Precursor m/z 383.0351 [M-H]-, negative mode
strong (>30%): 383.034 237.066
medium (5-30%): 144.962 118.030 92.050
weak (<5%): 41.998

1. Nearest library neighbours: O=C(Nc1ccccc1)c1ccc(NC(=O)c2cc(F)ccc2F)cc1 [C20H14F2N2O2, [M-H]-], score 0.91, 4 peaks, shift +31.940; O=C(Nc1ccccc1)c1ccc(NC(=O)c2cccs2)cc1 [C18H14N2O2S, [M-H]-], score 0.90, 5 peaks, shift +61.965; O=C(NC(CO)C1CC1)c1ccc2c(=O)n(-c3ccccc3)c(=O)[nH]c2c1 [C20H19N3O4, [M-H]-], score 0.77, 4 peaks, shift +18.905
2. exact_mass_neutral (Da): 384.0432
3. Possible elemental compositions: C17H10FN4O4P (0.0 ppm), C14H14ClF4N2O2P (+1.6 ppm), C20H14Cl2N2O2 (-2.2 ppm), C17H14ClFO7 (+3.0 ppm), C10H8F4N6O6 (-4.6 ppm); 113 CHNOPSFCl formulas within 5 ppm
4. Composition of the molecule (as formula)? C20H14Cl2N2O2
5. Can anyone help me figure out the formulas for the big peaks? 237.066 C14H9N2O2-; 144.962 C6H3Cl2-; 118.030 C7H4NO-; 92.050 C6H6N-; 41.998 CNO-
6. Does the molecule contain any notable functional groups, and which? amide; benzene ring; aryl chloride
7. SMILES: O=C(Nc1ccccc1)c1ccc(NC(=O)c2ccc(Cl)cc2Cl)cc1
8. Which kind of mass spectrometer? Orbitrap ID-X
9. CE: merged NCE 20/30/60
